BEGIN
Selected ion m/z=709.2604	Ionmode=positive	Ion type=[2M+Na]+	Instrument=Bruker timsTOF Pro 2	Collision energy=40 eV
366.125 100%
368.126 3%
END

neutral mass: 343.1354
formula: C18H21N3O2S
